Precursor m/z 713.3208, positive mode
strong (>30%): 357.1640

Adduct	[2M+H]+
Neutral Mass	356.1558
Formula	C20H24N2O2S
Instrument	Bruker timsTOF Pro 2
Collision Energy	20 eV
Ccs	271.1
